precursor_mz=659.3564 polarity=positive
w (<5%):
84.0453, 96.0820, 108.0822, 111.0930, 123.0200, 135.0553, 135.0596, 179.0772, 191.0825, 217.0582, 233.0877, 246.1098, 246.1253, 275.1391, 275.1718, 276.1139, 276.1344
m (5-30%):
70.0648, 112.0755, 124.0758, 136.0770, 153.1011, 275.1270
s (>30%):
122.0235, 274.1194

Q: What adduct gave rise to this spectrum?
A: [2M+H]+
Q: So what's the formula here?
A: C18H23N3O3
Q: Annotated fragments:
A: 274.1194 C14H16N3O3+; 153.1011 C8H13N2O+; 122.0235 C6H4NO2+
Q: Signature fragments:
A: 70.0648 = pyrrolinium (proline/pyrrolidine immonium)
Q: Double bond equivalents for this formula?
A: 9
Q: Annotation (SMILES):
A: Cc1cc(C2CCCN2C(=O)c2ccc(OCC(C)C)nc2)on1
Q: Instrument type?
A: Bruker timsTOF Pro 2
Q: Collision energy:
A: 60 eV
Q: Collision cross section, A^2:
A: 256.5
